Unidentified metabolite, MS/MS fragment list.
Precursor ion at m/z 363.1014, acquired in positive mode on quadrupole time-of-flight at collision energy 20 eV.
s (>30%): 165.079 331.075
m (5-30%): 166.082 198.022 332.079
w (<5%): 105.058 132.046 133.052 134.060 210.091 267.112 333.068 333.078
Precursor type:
[M+H]+
Mass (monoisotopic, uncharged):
362.0936
Precursor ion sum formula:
C17H19N2O5S+
Which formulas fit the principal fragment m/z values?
331.075 C16H15N2O4S+; 198.022 C8H8NO3S+; 165.079 C9H11NO2+
Which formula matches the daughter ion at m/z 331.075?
C16H15N2O4S+
What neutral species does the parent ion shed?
CH4O (methanol) to 331.075
Provide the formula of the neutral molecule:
C17H18N2O5S
Note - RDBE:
10
Substructures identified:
ester, amide, methoxy, aniline nitrogen, sulfonamide, benzene ring
Resolved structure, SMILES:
CNC(=O)c1ccc(S(=O)(=O)N(C)c2ccccc2C(=O)OC)cc1
